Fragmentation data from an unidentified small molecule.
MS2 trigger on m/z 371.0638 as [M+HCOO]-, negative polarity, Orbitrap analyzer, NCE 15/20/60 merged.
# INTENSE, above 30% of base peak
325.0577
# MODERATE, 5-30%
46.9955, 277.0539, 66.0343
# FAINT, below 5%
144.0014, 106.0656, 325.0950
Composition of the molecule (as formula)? C15H16ClFN2OS
Proposed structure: CSCCC(C(=O)Nc1ccc(F)c(Cl)c1)n1cccc1
Title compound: N-(3-chloro-4-fluorophenyl)-4-(methylsulfanyl)-2-(1H-pyrrol-1-yl)butanamide
